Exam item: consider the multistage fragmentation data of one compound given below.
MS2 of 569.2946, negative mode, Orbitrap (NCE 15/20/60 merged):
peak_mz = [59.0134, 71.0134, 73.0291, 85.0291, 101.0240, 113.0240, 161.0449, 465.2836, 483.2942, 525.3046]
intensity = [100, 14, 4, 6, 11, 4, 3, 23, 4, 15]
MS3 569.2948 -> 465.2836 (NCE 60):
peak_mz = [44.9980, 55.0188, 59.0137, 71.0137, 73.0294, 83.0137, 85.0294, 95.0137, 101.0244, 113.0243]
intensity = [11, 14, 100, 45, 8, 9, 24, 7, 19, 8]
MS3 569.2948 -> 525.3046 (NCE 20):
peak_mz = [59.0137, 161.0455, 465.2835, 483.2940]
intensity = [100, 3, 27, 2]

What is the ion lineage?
C29H45O11- -(C3H4O4)-> C26H41O7-
C29H45O11- -(CO2)-> C28H45O9-
adduct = [M-H]-
formula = C29H46O11
class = Terpene glycosides
smiles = OC1C(O)C(CO)OC(OC2CC3C(C)(C)C(O)CCC3(C)C(CCC(C)=CCOC(=O)CC(=O)O)C2=C)C1O
